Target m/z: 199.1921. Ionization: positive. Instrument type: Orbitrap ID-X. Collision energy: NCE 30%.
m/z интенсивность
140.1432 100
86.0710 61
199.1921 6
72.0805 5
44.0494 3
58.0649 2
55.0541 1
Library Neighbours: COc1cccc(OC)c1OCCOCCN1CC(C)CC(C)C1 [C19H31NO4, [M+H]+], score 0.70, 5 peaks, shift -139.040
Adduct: [M+H]+
Candidate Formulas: C10H22N4 (+1.9 ppm)
Formula: C10H22N4
Rdbe: 2
Smiles: C(CN=C(N)N)N1CCCCCCC1
Name: guanethidine sulfate
